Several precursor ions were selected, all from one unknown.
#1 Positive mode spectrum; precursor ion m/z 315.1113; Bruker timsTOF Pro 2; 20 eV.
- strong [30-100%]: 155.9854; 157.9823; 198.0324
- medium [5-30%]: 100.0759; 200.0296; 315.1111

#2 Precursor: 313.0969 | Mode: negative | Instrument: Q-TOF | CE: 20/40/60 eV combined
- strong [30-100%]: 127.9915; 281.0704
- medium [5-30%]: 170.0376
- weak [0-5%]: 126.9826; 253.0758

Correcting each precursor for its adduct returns 314.1040 from 315.1113 as [M+H]+, 314.1042 from 313.0969 as [M-H]-.
formula	C14H19ClN2O4
fragments	from the [M+H]+ precursor, 198.0324 C9H9ClNO2+; 155.9854 C6H3ClNO2+; 100.0759 C5H10NO+
name	methyl 4-{[5-chloro-6-(propan-2-yloxy)pyridin-3-yl]formamido}butanoate
smiles	COC(=O)CCCNC(=O)c1cnc(OC(C)C)c(Cl)c1
